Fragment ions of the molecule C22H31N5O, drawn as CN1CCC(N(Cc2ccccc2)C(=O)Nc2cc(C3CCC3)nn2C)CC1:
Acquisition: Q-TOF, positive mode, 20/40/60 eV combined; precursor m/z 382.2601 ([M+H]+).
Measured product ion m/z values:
dominant (above 30% of base peak) | 98.098	150.067	178.098	205.171
intermediate (5-30%) | 124.051	382.262
minor (below 5%) | 91.056	136.051	231.150
Collision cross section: 203.4
